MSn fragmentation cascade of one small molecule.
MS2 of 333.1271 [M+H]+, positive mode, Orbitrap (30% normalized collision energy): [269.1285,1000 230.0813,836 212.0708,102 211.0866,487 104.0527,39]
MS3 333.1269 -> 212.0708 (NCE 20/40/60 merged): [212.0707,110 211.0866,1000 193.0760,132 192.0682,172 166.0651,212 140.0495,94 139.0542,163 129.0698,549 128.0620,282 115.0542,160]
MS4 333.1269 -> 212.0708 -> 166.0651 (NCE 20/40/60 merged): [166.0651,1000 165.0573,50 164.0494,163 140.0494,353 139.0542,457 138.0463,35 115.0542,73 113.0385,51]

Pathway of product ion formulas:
C17H21N2O3S+ -(C4H11NOS)-> C13H10NO2+ -(CH2O2)-> C12H8N+
Q: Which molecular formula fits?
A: C17H20N2O3S
Q: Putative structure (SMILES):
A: Cc1[nH]c(=O)c(C(=O)NC(C)C[S+](C)[O-])cc1-c1ccccc1
